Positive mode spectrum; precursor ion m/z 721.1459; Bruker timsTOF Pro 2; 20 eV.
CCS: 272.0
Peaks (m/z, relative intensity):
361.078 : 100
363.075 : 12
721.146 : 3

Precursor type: [2M+H]+
Neutral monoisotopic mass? 360.0699
Formula: C18H17ClN2O2S
Hydrogen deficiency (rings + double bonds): 11
